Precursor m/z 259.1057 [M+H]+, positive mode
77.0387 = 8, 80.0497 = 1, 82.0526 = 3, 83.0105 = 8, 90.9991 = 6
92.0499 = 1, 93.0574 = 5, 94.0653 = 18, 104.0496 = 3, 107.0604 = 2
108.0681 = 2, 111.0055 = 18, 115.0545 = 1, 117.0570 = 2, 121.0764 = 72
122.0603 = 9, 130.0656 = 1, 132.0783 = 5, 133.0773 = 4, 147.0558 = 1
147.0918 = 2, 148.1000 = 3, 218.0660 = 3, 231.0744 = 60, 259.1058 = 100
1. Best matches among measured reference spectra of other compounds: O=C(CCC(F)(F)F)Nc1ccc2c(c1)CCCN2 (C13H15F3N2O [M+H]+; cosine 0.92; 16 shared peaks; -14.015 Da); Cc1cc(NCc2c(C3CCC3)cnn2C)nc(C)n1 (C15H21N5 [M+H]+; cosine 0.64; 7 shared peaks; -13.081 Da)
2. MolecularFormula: C12H13F3N2O
3. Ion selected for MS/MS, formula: C12H14F3N2O+
4. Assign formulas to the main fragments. 231.0744 C10H10F3N2O+, 121.0764 C7H9N2+, 111.0055 C3H2F3O+
5. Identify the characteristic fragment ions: 77.0387 = phenyl
6. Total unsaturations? 6
7. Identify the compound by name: 3,3,3-trifluoro-N-(1,2,3,4-tetrahydroquinolin-6-yl)propanamide
8. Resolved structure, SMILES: O=C(CC(F)(F)F)Nc1ccc2c(c1)CCCN2
9. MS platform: Bruker timsTOF Pro 2
10. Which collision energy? stepped 20/40/60 eV
11. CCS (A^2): 162.3
